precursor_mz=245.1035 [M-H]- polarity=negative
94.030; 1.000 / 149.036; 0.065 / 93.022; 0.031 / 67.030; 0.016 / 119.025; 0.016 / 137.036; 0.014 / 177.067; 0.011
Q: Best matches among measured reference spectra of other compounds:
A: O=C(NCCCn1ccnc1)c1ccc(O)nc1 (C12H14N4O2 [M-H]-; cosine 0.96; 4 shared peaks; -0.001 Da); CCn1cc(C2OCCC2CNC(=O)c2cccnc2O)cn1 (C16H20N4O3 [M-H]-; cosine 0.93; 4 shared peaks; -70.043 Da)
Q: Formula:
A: C12H14N4O2
Q: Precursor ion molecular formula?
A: C12H13N4O2-
Q: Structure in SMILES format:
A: O=C(NCCCn1cccn1)c1ccc(O)nc1
Q: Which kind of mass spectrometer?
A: Bruker timsTOF Pro 2
Q: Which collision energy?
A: 40 eV
Q: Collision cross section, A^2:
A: 163.1
